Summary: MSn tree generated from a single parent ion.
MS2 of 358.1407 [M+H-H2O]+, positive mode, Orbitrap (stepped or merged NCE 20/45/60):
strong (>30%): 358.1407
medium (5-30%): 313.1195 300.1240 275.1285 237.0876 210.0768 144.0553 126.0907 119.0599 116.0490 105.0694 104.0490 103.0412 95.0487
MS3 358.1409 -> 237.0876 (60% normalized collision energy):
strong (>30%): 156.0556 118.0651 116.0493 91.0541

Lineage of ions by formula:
C19H16N7O+ -(C7H7NO)-> C12H9N6+
Which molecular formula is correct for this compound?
C19H17N7O2
Any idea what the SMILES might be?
Cc1ccc(Nc2nc3nonc3nc2NNC(=O)c2ccccc2)cc1C
